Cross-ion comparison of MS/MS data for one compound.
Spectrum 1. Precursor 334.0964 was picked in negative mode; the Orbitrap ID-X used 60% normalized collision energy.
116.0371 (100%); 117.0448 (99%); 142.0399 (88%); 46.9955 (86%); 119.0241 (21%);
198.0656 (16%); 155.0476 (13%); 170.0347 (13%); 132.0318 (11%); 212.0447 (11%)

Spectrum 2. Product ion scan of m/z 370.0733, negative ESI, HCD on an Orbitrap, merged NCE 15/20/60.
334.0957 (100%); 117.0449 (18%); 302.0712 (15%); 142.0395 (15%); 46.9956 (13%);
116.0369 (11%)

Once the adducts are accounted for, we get 335.1037 from 334.0964 as [M-H]-, 335.1039 from 370.0733 as [M+Cl]-.
{"formula": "C14H17N5O3S", "fragments": "from the [M+Cl]- precursor, 334.0957 C14H16N5O3S-; 46.9956 CH3S-", "class": "Amino acids, peptides, and analogues", "smiles": "COC(=O)C(CCSC)NC(=O)c1cccc(-n2cnnn2)c1"}
